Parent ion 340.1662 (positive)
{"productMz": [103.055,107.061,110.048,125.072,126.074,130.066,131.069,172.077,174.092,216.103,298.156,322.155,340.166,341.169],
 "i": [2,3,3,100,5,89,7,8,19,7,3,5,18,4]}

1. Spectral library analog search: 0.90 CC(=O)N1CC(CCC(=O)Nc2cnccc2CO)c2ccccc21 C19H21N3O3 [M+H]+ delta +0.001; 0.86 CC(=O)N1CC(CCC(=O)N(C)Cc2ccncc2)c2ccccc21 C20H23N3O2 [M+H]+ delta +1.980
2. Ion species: [M+H]+
3. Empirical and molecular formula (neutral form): C19H21N3O3
4. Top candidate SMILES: c1cccc2c1C(CCC(=O)Nc1cccn(C)c1=O)CN2C(C)=O
5. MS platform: Bruker timsTOF Pro 2
6. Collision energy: stepped 20/40/60 eV
7. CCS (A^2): 169.2
